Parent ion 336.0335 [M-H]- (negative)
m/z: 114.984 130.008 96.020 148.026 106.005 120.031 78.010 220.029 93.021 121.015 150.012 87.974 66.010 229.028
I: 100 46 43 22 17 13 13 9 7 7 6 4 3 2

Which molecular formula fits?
C13H12ClN5O2S
Fragment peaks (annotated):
148.026 C5H2N5O-; 130.008 C3H4N3OS-; 120.031 C4H2N5-; 78.010 C3N3-
Which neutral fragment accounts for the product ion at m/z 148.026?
C8H9ClOS
Groups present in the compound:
benzene ring, aryl chloride
Can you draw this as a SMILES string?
CS(=O)c1nncn1Cc1nc(Cc2cccc(Cl)c2)no1
Putative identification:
3-[(3-chlorophenyl)methyl]-5-[(3-methanesulfinyl-4H-1,2,4-triazol-4-yl)methyl]-1,2,4-oxadiazole
Instrument:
Bruker timsTOF Pro 2
Collision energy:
40 eV
CCS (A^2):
182.7
